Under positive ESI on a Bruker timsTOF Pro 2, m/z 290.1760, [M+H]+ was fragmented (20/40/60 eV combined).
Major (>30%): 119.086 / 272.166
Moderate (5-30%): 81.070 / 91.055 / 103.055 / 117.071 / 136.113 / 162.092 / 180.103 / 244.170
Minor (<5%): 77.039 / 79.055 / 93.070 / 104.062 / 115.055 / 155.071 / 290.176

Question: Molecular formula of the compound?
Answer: C17H23NO3
Question: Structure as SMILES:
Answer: Cc1ccccc1CCNC(=O)C1CCCC(C(=O)O)C1
Question: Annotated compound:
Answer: 3-{[2-(2-methylphenyl)ethyl]carbamoyl}cyclohexane-1-carboxylic acid
